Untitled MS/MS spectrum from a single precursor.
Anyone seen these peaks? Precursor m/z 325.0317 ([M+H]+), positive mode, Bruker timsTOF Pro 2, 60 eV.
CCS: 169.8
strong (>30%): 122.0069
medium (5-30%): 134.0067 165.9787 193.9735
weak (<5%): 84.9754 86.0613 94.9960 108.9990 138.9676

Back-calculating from [M+H]+, 325.0317 - 1.0073 yields a neutral mass of 324.0244 Da.
105 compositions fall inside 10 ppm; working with C13H12N2O4S2 (+1.8 ppm; RDBE 9).
Assign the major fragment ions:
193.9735 C8H4NOS2+, loss of C5H9NO3
165.9787 C7H4NS2+, loss of C6H9NO4
Here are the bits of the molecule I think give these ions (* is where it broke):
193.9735 *C(=O)c1csc(-c2cccs2)n1
165.9787 *c1csc(-c2cccs2)n1
What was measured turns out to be C(=O)(c1csc(-c2cccs2)n1)N1CCOCC1C(=O)O, i.e. C13H12N2O4S2.
